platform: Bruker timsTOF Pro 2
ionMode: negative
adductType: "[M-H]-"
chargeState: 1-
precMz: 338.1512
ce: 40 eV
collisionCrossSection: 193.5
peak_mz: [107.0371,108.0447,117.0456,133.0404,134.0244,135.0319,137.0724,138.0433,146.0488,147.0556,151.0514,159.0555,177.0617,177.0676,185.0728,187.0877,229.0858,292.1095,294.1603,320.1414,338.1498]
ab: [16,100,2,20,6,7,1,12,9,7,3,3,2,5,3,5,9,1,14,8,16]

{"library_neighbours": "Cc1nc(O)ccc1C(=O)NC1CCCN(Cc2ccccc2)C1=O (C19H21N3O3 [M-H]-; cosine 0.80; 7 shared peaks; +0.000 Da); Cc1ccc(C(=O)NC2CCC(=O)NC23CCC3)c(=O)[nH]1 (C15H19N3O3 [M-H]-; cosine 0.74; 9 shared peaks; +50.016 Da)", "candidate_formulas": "C19H21N3O3 (+0.5 ppm), C15H27ClFNO4 (-8.2 ppm), C16H25N3O3S (-9.4 ppm); 45 CHNOPSFCl formulas within 10 ppm", "formula": "C19H21N3O3", "fragments": "133.0404 C7H5N2O-, 108.0447 C6H6NO-, 107.0371 C6H5NO-", "smiles": "Cc1ccnc(O)c1C(=O)NC1CCCN(Cc2ccccc2)C1=O"}
